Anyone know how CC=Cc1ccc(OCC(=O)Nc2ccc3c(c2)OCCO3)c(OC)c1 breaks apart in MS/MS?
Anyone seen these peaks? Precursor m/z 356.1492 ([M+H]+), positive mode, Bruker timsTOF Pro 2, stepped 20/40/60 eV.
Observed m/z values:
MEDIUM [5-30%]	95.037 104.062 107.049 147.081 152.071 296.129
TALL [above 30% of base peak]	149.060 151.063 162.068 164.073 177.092 192.066 193.074 356.150
